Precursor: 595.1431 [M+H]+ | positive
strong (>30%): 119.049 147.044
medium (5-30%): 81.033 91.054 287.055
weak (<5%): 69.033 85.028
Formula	C30H26O13
Diagnostic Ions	147.044 = coumaroyl acylium, 91.054 = benzyl/tropylium
Class	Phenylpropanoids and polyketides > Flavonoids > Flavonoid glycosides
Smiles	O=C(C=Cc1ccc(O)cc1)OCC1OC(Oc2c(-c3ccc(O)cc3)oc3cc(O)cc(O)c3c2=O)C(O)C(O)C1O
Name	Tiliroside
Instrument	Orbitrap ID-X
Collision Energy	NCE 60
